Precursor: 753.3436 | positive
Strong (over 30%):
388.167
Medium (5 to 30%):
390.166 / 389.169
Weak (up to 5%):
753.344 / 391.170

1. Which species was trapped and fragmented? [2M+Na]+
2. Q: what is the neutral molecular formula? C18H27N3O3S
3. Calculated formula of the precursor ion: C36H54N6NaO6S2+
4. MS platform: Bruker timsTOF Pro 2
5. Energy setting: 20/40/60 eV combined
6. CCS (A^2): 274.8
